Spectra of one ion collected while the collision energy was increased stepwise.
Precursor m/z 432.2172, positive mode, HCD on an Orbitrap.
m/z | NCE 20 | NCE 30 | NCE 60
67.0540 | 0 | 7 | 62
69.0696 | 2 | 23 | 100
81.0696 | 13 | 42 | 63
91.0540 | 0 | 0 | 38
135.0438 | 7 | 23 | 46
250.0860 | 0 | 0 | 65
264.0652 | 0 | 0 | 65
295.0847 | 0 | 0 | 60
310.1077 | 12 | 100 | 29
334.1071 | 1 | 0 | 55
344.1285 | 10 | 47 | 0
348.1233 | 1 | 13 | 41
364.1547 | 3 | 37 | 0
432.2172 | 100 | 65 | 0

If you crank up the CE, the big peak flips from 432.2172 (C27H30NO4+) to 69.0696 (C5H9+).
Q: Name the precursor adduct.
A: [M+H-H2O]+
Q: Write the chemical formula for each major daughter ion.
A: 364.1547 C22H22NO4+, 348.1233 C21H18NO4+, 344.1285 C22H18NO3+, 334.1071 C20H16NO4+, 310.1077 C18H16NO4+, 295.0847 C17H13NO4+, 264.0652 C16H10NO3+, 250.0860 C16H12NO2+
Q: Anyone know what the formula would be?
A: C27H31NO5
Q: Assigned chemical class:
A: Phenylquinolines
Q: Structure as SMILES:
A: COc1ccc(C2(O)c3c(ccc4c3OC(C)(CCC=C(C)C)C=C4)NC(=O)C2OC)cc1
